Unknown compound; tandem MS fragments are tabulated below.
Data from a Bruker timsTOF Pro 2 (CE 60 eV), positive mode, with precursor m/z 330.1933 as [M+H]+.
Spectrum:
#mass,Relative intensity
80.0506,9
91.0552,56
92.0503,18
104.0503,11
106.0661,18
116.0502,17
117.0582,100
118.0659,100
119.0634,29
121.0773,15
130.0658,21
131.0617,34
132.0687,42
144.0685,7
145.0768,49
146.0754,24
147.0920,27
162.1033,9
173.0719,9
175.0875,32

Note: [M+H]+ assumed; M = 330.1933 - 1.0073 = 329.1860 Da.
Of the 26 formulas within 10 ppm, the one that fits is C17H23N5O2 (+2.6 ppm, RDBE 9).
Main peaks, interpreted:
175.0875 C10H11N2O+, loss of C7H13N3O
147.0920 C9H11N2+, loss of C8H13N3O2
145.0768 C9H9N2+, loss of C8H15N3O2
132.0687 C8H8N2+, loss of C9H16N3O2
131.0617 C8H7N2+, loss of C9H17N3O2
130.0658 C9H8N+, loss of C8H16N4O2
118.0659 C8H8N+, loss of C9H16N4O2
117.0582 C8H7N+, loss of C9H17N4O2
92.0503 C6H6N+, loss of C11H18N4O2
Structural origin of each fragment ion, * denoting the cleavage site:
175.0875 *C1CC(=O)N(C)C1c1cccnc1
92.0503 *C(*)c1cccnc1
Structure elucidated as o1nc(C(C)(C)C)nc1CNC1CC(=O)N(C)C1c1cccnc1; its formula is C17H23N5O2.
